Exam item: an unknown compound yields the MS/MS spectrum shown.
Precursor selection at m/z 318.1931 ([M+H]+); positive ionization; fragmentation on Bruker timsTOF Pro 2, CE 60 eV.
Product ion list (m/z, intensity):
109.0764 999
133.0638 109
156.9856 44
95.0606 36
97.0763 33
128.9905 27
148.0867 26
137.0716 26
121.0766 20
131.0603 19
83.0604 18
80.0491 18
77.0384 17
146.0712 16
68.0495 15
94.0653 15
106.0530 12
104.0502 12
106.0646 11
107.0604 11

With [M+H]+ as the ion type, we get M = 318.1931 - 1.0073 = 317.1858.
formula_candidates=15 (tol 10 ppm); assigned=C16H23N5O2; error=+2.0 ppm; rdbe=8
So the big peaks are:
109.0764 C6H9N2+, loss of C10H15N3O2
97.0763 C5H9N2+, loss of C11H15N3O2
95.0606 C5H7N2+, loss of C11H17N3O2
Substructure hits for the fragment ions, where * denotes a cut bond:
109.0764 *Cc1cnn(C)c1C
97.0763 *c1cnn(C)c1C
95.0606 *c1cnn(C)c1C
The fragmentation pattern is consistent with Cc1c(CNC(=O)C2CCCOC2c2ccnn2C)cnn1C, formula C16H23N5O2.
